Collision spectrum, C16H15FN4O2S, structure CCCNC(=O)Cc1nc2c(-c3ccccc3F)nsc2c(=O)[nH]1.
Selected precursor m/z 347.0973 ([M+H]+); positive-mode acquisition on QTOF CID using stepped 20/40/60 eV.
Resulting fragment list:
mz,intensity
129.046,5
147.037,5
159.036,3
175.997,4
201.013,6
203.008,10
205.024,5
219.003,12
230.019,13
231.003,37
260.030,31
262.046,12
287.041,43
288.028,29
329.087,6
347.098,100
Ion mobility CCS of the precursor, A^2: 178.3
